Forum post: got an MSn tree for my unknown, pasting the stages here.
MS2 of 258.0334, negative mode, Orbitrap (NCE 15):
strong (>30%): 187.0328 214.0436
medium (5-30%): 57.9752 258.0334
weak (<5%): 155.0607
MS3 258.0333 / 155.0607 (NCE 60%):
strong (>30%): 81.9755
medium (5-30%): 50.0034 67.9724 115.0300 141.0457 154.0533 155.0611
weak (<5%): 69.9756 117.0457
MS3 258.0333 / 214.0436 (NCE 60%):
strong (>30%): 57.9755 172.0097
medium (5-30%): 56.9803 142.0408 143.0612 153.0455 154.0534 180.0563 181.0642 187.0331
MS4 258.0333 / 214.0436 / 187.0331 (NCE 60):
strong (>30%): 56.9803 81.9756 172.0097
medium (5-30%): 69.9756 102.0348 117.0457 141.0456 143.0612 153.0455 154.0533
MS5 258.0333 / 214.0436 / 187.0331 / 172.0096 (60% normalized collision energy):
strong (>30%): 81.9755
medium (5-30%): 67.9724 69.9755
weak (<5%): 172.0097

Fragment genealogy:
C12H8N3O2S-, minus CO2 gives C11H8N3S-, minus CHN gives C10H7N2S-, minus CH3 gives C9H4N2S-
adduct	[M-H]-
formula	C12H9N3O2S
smiles	O=C([O-])C[n+]1c(-c2cscn2)[nH]c2ccccc21
name	[2-(1,3-thiazol-4-yl)-1H-benzimidazol-1-yl]acetic acid
